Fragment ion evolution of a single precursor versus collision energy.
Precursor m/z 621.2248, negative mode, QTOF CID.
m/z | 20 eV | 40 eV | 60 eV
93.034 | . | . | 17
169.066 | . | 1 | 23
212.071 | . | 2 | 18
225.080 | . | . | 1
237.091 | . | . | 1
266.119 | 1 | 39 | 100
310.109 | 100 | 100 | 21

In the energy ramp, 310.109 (C18H16NO4-) starts as the base peak and 266.119 (C17H16NO2-) ends as it.
{"adduct": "[2M-H]-", "formula": "C18H17NO4", "smiles": "O=C(O)C1CCN(C(=O)c2cccc(Oc3ccccc3)c2)C1", "name": "1-(3-phenoxybenzoyl)pyrrolidine-3-carboxylic acid"}
